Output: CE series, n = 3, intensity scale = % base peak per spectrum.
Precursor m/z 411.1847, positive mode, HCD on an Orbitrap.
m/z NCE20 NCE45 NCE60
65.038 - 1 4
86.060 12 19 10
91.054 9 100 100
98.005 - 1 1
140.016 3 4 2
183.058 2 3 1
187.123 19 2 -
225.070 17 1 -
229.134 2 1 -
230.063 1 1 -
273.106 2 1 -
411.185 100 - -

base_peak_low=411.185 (C22H27N4O2S+); base_peak_high=91.054 (C7H7+)
1. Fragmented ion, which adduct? [M+H]+
2. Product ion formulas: 225.070 C10H13N2O2S+; 187.123 C12H15N2+; 91.054 C7H7+; 86.060 C4H8NO+
3. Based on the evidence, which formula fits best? C22H26N4O2S
4. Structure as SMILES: Cc1nn(Cc2ccccc2)c(C)c1C1COCCN1C(=O)CCc1cncs1
